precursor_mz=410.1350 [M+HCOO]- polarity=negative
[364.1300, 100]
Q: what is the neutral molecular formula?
C20H19N3O4
Which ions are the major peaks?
364.1300 C20H18N3O4-
Neutral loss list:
CH2O2 (formic acid from the adduct) to 364.1300
Q: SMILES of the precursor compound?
O=C(NC(CO)C1CC1)c1ccc2c(=O)n(-c3ccccc3)c(=O)[nH]c2c1
Which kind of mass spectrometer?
Orbitrap ID-X
CE:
NCE 20%
